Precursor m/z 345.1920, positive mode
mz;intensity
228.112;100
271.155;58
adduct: [M+H]+
formula: C18H24N4O3
rdbe: 9
smiles: CCOC(=O)CN1CCC(c2nn(C)c(=O)n2-c2ccccc2)CC1
instrument: Orbitrap ID-X
collision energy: NCE 45
